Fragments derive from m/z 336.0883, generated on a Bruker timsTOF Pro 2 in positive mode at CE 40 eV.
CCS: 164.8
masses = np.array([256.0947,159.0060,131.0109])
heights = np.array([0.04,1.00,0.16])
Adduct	[M+H]+
Neutral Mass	335.0803
Candidate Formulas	C13H19Cl2N3O3 (+2.0 ppm), C14H16F3NO3S (+2.2 ppm), C18H14N3O2P (-4.0 ppm); 85 CHNOPSFCl formulas within 10 ppm
Formula	C14H16F3NO3S
Fragments	256.0947 C13H13F3NO+, 159.0060 C7H2F3O+, 131.0109 C6H2F3+
Rdbe	6
Smiles	CC(CS(C)(=O)=O)N(C(=O)c1cc(F)c(F)c(F)c1)C1CC1
